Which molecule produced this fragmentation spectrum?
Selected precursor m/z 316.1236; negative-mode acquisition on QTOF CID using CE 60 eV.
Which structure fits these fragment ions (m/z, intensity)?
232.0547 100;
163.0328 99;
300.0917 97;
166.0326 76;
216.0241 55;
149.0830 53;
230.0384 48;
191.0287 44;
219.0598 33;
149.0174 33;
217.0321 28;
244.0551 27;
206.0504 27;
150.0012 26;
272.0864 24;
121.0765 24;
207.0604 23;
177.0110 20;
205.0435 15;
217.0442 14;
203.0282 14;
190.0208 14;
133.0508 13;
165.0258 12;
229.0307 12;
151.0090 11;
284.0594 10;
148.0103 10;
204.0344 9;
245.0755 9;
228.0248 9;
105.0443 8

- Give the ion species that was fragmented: [M-H]-
- Assign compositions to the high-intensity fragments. 300.0917 C14H14N5OS-, 206.0504 C8H8N5S-, 191.0287 C9H7N2OS-, 163.0328 C8H7N2S-, 149.0174 C7H5N2S-
- Peak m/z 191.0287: C9H7N2OS-
- Formula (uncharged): C15H19N5OS
- Identify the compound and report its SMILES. CC(C)c1nnc(Cc2nc3scc(C(C)C)c3c(=O)[nH]2)[nH]1
